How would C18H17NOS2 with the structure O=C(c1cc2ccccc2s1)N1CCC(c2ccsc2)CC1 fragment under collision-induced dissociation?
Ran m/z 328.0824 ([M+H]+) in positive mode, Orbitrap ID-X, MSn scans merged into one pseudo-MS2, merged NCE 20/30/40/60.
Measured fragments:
63.023   85 = C5H3+ / 89.038   999 / 97.010   48 = C5H5S+ / 133.011   386 = C8H5S+ / 151.021   43 = C8H7OS+ / 151.057   21 = C9H11S+ / 161.005   941 = C9H5OS+ / 328.082   246 = C18H18NOS2+
